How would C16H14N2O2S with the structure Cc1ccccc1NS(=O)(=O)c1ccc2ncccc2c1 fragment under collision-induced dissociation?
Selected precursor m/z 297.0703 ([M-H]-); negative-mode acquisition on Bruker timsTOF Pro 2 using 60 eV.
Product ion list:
106.0664	686
116.0498	283
128.0503	999
129.0576	28
131.0633	22
143.0592	23
144.0450	991
231.0952	47
Collision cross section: 167.9
